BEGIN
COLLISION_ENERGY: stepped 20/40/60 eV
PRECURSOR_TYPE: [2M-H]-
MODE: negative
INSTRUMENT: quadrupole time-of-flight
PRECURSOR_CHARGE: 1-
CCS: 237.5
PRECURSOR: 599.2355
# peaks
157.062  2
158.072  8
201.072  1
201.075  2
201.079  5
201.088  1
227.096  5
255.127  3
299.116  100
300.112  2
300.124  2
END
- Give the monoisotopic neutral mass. 300.1222
- Formula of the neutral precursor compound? C15H16N4O3
- Which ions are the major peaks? 299.116 C15H15N4O3-; 201.079 C10H9N4O-; 158.072 C9H8N3-
- Identify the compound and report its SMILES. Cc1nnc(-c2ccc(C(=O)NC3CC(C(=O)O)C3)cc2)[nH]1
